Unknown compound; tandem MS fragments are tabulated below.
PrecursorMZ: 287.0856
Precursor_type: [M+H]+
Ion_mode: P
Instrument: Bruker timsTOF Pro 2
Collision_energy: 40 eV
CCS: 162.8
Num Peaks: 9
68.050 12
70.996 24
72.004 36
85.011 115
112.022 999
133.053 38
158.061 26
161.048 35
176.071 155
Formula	C15H14N2O2S
Smiles	COc1ccc2c(OCc3ncc(C)s3)ccnc2c1
